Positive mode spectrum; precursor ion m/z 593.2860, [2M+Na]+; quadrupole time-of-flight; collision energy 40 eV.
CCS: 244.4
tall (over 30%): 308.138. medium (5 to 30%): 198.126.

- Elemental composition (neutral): C16H19N3O2
- What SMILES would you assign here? C1(Cc2ccc(C)cc2)CCCN1C(=O)Nc1ccon1
